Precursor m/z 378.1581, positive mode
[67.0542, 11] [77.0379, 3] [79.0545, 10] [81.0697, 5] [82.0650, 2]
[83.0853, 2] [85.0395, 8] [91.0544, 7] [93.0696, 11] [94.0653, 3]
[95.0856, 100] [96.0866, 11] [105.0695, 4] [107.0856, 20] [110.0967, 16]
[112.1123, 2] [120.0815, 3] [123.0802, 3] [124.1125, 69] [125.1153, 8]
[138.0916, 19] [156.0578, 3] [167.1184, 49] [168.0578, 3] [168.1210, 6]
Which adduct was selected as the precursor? [M+H]+. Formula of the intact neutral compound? C19H24ClN3O3. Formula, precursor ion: C19H25ClN3O3+. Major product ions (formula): 167.1184 C9H15N2O+, 138.0916 C8H12NO+, 124.1125 C8H14N+, 110.0967 C7H12N+, 107.0856 C8H11+, 95.0856 C7H11+, 93.0696 C7H9+, 67.0542 C5H7+. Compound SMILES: O=C(CN1C(=O)NC2(CCC(C)CC2)C1=O)Nc1c(C)cc(C)cc1Cl. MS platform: Bruker timsTOF Pro 2. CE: 60 eV. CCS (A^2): 189.6.
